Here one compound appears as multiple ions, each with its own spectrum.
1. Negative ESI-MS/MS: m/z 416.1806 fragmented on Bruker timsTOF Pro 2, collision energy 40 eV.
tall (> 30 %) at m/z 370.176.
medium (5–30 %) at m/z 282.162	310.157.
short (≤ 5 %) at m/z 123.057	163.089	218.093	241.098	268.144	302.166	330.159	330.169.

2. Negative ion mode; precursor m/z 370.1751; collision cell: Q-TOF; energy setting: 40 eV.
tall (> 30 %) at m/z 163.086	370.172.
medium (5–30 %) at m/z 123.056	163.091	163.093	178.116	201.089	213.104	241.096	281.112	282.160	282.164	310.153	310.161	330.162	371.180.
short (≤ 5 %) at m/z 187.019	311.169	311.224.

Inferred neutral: 371.1824 from 416.1806 as [M+HCOO]-; 371.1824 from 370.1751 as [M-H]-
Question: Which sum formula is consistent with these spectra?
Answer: C18H24F3N3O2
Question: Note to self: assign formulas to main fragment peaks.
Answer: from the [M-H]- precursor, 310.153 C16H19F3N3-; 282.160 C17H20N3O-; 241.096 C12H12F3N2-; 213.104 C13H13N2O-; 163.086 C9H11N2O-
Question: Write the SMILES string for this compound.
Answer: O=C(NCc1ccnc(N2CCOCC2)c1)C1CCCC(C(F)(F)F)C1
